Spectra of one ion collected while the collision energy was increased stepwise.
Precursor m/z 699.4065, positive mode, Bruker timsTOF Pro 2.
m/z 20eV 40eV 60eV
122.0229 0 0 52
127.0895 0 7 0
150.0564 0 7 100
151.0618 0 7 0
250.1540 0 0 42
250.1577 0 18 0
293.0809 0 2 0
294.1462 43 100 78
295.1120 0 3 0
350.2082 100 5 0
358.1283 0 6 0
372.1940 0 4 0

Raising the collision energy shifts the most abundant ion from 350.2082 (C18H28N3O4+) to 150.0564 (C8H8NO2+).
{"adduct": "[2M+H]+", "fragments": "350.2082 C18H28N3O4+, 294.1462 C14H20N3O4+, 250.1540 C13H20N3O2+, 150.0564 C8H8NO2+, 122.0229 C6H4NO2+", "formula": "C18H27N3O4", "smiles": "CCOc1ccc(C(=O)N2CC(C)C(NC(=O)OC(C)(C)C)C2)cn1", "name": "tert-butyl N-[1-(6-ethoxypyridine-3-carbonyl)-4-methylpyrrolidin-3-yl]carbamate"}
